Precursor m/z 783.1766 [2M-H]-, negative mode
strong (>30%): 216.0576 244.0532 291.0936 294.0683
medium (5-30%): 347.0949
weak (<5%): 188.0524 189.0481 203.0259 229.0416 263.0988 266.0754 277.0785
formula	C20H13FN4O4
precursor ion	C40H25F2N8O8-
fragments	347.0949 C19H12FN4O2-; 294.0683 C16H9FN3O2-
smiles	O=C1CCC2(C(=O)O)N1c1ccc(F)cc1-c1nc(=O)c(-c3ccccc3)nn12
instrument	Bruker timsTOF Pro 2
collision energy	60 eV
ccs	269.2
